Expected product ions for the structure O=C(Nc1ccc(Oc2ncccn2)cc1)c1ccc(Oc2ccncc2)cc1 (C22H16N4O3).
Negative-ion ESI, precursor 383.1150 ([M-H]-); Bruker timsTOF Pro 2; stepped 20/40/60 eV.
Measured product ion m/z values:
strong (>30%): 94.0303 [C5H4NO-] 170.0617 [C11H8NO-] 383.1154 [C22H15N4O3-]
medium (5-30%): 134.0249 [C7H4NO2-]
weak (<5%): 212.0472 [C11H6N3O2-]
